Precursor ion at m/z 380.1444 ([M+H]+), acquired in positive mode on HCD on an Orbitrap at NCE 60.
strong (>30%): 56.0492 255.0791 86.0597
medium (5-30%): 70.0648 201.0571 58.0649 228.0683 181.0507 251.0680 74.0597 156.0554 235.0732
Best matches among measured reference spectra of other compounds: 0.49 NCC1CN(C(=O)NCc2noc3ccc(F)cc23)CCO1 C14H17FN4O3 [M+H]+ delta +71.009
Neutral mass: 379.1368
Which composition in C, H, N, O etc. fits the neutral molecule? C16H16F3N7O
Assign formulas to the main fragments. 255.0791 C12H8FN6+; 228.0683 C11H7FN5+; 181.0507 C10H5N4+; 86.0597 C4H8NO+; 74.0597 C3H8NO+; 70.0648 C4H8N+; 58.0649 C3H8N+; 56.0492 C3H6N+
Annotation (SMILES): N#Cc1cnc(Nc2cc(NCC3CNCCO3)c(C(F)(F)F)cn2)cn1
